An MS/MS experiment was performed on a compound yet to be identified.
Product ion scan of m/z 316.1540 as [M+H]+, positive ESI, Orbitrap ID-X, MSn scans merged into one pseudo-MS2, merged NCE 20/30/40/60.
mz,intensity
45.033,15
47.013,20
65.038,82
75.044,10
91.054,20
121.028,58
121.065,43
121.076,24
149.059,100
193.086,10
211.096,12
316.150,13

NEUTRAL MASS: 315.1471
PRECURSOR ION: C18H22NO4+
FRAGMENTS: 149.059 C9H9O2+, 121.065 C8H9O+, 121.028 C7H5O2+, 91.054 C7H7+, 65.038 C5H5+
FORMULA: C18H21NO4
RDBE: 9
GROUPS: amide, methoxy, benzene ring, furan
SMILES: COc1ccc(C2(CNC(=O)c3ccco3)CCOCC2)cc1
